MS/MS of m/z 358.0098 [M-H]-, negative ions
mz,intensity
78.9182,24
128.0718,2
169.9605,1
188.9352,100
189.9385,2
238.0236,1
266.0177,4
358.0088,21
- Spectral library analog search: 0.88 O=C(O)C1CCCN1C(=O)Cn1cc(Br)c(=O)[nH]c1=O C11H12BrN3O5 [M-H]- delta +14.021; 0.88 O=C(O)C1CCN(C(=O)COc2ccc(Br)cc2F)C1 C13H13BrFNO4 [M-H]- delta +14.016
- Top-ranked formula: C14H15BrFNO4
- Write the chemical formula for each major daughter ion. 266.0177 C12H13BrNO-, 188.9352 C6H3BrFO-, 78.9182 Br-
- Anything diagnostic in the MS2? 78.9182 = bromide
- Give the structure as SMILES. O=C(O)C1CCCN(C(=O)COc2ccc(Br)cc2F)C1
- Identify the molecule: 1-[2-(4-bromo-2-fluorophenoxy)acetyl]piperidine-3-carboxylic acid
- MS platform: Bruker timsTOF Pro 2
- Energy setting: 20/40/60 eV combined
- Collision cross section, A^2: 171.8
